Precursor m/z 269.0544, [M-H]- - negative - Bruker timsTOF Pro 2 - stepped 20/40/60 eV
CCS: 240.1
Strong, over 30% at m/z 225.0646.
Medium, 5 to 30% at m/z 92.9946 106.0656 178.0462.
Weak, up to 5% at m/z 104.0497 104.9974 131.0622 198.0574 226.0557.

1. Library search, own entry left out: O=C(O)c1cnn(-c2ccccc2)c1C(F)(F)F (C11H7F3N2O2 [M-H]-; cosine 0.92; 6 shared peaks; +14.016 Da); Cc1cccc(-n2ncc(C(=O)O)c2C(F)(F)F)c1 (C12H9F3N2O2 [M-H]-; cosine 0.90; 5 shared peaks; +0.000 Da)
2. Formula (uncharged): C12H9F3N2O2
3. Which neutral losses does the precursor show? CO2 (carbon dioxide) to 225.0646
4. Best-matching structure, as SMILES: Cc1ccc(-n2ncc(C(=O)O)c2C(F)(F)F)cc1
5. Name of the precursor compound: 1-(4-methylphenyl)-5-(trifluoromethyl)-1H-pyrazole-4-carboxylic acid
